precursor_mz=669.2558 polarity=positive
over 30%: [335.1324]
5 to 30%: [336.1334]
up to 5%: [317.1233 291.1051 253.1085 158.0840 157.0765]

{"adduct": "[2M+H]+", "formula": "C16H16F2N4O2", "smiles": "O=C1CCCc2cc(NC(=O)c3ccnn3CC(F)F)ccc2N1", "instrument": "Bruker timsTOF Pro 2", "collision_energy": "stepped 20/40/60 eV", "ccs": "278.2"}
